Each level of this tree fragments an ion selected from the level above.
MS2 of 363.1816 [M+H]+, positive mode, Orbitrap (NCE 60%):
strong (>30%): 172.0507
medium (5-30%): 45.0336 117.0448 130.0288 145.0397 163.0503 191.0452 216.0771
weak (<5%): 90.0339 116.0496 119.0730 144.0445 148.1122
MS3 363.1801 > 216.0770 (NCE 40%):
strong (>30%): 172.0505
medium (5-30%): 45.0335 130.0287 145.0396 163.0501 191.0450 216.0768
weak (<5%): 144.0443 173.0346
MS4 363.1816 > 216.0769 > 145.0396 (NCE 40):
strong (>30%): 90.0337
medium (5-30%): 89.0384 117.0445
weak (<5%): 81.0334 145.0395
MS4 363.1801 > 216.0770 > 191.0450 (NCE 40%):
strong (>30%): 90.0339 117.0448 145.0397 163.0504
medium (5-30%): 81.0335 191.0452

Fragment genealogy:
C21H23N4O2+ -(C10H13N)-> C11H10N3O2+ -(C3H5NO)-> C8H5N2O+
formula: C21H22N4O2
smiles: CCc1ccc(C2CNCCN2C(=O)c2n[nH]c(=O)c3ccccc23)cc1
